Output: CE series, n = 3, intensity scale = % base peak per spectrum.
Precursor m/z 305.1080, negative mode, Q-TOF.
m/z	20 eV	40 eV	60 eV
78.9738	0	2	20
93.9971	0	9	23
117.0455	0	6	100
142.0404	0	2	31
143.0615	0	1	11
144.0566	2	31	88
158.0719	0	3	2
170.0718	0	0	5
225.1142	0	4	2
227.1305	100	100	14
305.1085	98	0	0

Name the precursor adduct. [M-H]-. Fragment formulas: 227.1305 C13H15N4-, 144.0566 C8H6N3-, 143.0615 C9H7N2-, 142.0404 C8H4N3-, 93.9971 CH4NO2S-, 78.9738 HNO2S-. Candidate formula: C14H18N4O2S. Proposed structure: CS(=O)(=O)N1CCCC(Nc2ncnc3ccccc23)C1.
